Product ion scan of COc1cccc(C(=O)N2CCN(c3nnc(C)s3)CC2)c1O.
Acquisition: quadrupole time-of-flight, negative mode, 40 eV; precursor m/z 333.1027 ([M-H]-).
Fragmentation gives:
peaks = [(106.053, 2), (108.021, 14), (110.072, 21), (114.013, 50), (122.037, 16), (135.005, 2), (136.013, 4), (148.039, 3), (174.053, 2), (174.059, 3), (176.038, 3), (177.043, 97), (177.079, 4), (178.051, 83), (183.070, 100), (190.050, 4), (192.066, 12), (219.076, 5), (318.077, 6)]
Ion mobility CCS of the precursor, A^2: 183.0
